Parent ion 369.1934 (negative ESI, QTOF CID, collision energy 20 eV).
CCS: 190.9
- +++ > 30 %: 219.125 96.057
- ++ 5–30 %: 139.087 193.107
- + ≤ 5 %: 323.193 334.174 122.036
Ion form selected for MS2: [M+HCOO]-
State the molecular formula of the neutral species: C19H24N4O
Key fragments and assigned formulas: 219.125 C11H15N4O-; 193.107 C9H13N4O-; 139.087 C7H11N2O-; 96.057 C4H6N3-
Present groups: urea; benzene ring; imidazole; alkyne
Identify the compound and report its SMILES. C#CC(NC(=O)NCc1nccn1CCc1ccccc1)C(C)C
